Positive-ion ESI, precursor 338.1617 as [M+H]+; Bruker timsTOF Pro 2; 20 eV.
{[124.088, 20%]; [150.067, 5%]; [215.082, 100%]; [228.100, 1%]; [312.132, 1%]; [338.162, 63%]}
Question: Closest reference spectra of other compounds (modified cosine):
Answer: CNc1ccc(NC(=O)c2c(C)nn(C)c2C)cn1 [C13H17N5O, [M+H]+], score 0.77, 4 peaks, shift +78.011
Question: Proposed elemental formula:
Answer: C18H19N5O2
Question: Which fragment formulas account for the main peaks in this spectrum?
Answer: 215.082 C12H11N2O2+; 150.067 C7H8N3O+; 124.088 C6H10N3+
Question: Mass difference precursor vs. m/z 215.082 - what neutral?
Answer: C6H9N3
Question: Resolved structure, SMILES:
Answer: n1ccnc(CN(C)C(=O)c2nn(-c3ccccc3CC)cc2O)c1
Question: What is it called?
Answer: 1-(2-ethylphenyl)-4-hydroxy-N-methyl-N-[(pyrazin-2-yl)methyl]-1H-pyrazole-3-carboxamide
